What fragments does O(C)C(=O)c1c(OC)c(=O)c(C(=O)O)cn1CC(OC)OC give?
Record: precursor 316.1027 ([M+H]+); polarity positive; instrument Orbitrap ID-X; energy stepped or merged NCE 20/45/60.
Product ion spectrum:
# mass/charge|Rel. Int.
59.0490|1000
89.0595|293
171.0164|80
196.0242|129
214.0351|163
228.0505|53
298.0924|167
316.1030|595
